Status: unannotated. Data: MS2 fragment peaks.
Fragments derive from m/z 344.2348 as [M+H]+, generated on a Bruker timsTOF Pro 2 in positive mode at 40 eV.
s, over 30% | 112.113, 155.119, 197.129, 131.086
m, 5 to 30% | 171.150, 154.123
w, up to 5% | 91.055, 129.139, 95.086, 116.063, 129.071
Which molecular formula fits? C20H29N3O2
Q: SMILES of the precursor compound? O=C(C)N1CCC(CCNC(=O)NC2(C)Cc3ccccc3C2)CC1
